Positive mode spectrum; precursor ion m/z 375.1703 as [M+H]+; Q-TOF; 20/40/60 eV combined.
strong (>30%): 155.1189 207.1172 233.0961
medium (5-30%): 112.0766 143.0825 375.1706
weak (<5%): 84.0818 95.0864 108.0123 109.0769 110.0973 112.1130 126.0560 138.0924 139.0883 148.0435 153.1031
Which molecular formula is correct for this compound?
C15H26N4O5S
Functional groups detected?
imide, sulfonamide, urea, piperidine
Any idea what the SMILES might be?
CS(=O)(=O)NCCC1CCCCN1C(=O)NCCN1C(=O)CCC1=O
